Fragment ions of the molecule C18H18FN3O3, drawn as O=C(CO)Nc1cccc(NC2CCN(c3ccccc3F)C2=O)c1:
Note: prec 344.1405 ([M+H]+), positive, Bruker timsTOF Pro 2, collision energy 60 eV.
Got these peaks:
77.0396 = 31 / 92.0509 = 24 / 104.0505 = 6 / 108.0693 = 51 / 109.0770 = 26 / 118.0657 = 8 <C8H8N+> / 121.0764 = 6 <C7H9N2+> / 122.0410 = 17 <C7H5FN+> / 124.0565 = 100 <C7H7FN+> / 130.0658 = 7 / 132.0688 = 6 / 135.0534 = 8 / 135.0929 = 26 / 145.0768 = 7 / 147.0926 = 37 / 193.0983 = 7
CCS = 179.0
